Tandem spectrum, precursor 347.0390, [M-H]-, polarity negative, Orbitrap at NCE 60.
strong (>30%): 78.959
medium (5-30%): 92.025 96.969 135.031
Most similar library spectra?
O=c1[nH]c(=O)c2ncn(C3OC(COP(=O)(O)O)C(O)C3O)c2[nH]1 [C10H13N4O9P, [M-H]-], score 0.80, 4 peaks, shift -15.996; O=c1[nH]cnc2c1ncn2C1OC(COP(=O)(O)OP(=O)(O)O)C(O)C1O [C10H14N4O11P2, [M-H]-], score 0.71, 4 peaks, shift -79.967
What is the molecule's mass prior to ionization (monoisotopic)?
348.0471
Elemental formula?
C10H13N4O8P
Write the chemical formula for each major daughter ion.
135.031 C5H3N4O-; 96.969 H2O4P-; 78.959 O3P-
What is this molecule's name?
IMP
2D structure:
C(OP(=O)(O)O)C1OC(n2cnc3c(=O)nc[nH]c32)C(O)C1O
Which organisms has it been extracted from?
Homo sapiens, Caenorhabditis elegans, Escherichia coli
